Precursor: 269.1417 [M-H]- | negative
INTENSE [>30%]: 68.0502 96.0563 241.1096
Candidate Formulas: C7H20ClFN8 (+2.3 ppm), C15H18N4O (+3.4 ppm), C11H23FO6 (+4.1 ppm), C10H24FN2O3P (-7.0 ppm), C12H22N4OS (-9.1 ppm); 16 CHNOPSFCl formulas within 10 ppm
Formula: C15H18N4O
Fragments: 241.1096 C13H13N4O-; 96.0563 C4H6N3-; 68.0502 C4H6N-
Neutral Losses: C2H4 (ethylene) to 241.1096
Smiles: CCn1nncc1C(=O)NCC1Cc2ccccc2C1
Instrument: Bruker timsTOF Pro 2
Collision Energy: 40 eV
